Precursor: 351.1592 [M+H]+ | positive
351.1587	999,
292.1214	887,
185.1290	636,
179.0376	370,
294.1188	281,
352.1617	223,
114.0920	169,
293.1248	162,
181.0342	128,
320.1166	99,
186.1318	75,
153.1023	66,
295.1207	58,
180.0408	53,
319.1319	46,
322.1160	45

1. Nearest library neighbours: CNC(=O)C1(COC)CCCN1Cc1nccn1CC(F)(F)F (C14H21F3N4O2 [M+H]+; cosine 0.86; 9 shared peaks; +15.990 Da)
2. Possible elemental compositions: C12H20F2N6O4 (+1.5 ppm), C17H23ClN4O2 (+2.8 ppm), C16H27ClO6 (+6.6 ppm); 67 CHNOPSFCl formulas within 10 ppm
3. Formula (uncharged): C17H23ClN4O2
4. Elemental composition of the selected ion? C17H24ClN4O2+
5. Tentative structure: CNC(=O)C1(COC)CCCN1Cc1nc2ccc(Cl)cc2n1C
6. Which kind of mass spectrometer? Bruker timsTOF Pro 2
7. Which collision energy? 20 eV
8. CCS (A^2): 183.7
